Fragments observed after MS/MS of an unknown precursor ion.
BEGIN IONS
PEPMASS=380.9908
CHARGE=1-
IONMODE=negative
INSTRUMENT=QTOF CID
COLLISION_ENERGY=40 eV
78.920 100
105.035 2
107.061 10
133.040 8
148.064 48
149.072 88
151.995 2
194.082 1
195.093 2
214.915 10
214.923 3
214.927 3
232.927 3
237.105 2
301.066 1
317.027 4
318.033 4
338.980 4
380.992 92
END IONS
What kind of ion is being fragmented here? [M-H]-. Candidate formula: C15H15BrN2O3S. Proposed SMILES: CC(=O)Nc1cccc(NS(=O)(=O)c2cc(Br)ccc2C)c1.
